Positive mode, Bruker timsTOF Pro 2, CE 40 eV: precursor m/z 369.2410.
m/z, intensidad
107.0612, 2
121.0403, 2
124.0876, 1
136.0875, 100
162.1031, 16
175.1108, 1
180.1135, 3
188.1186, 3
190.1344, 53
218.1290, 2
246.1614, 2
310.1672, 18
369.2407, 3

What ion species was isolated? [M+H]+
Which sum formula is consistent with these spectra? C20H28N6O
Which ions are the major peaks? 310.1672 C17H20N5O+, 190.1344 C11H16N3+, 180.1135 C9H14N3O+, 162.1031 C9H12N3+, 136.0875 C7H10N3+
Predicted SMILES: CCCNC(=O)c1ccc(NC2CCN(c3cc(CC)ncn3)CC2)nc1
